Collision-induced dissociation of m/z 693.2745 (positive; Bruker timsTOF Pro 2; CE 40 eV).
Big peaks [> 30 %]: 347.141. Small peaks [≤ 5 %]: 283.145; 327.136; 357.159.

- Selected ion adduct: [2M+H]+
- Best-fit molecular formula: C18H19FN2O4
- Structure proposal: COc1cc(F)c(C=Cc2ncc(C(=O)O)c(C(C)C)n2)cc1OC
